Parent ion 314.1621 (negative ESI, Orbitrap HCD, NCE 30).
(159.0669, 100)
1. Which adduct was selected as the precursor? [M-H]-
2. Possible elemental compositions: C16H21N5O2 (-0.5 ppm), C8H23ClFN9O (-1.4 ppm), C13H25ClF3N3 (+1.5 ppm), C10H27Cl2N7 (-3.6 ppm); 12 CHNOPSFCl formulas within 5 ppm
3. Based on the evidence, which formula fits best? C16H21N5O2
4. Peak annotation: 159.0669 C8H7N4-
5. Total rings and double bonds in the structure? 9
6. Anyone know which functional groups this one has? methoxy; urea; benzene ring
7. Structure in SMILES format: COCCC1(CNC(=O)Nc2cccc(-n3ccnn3)c2)CC1
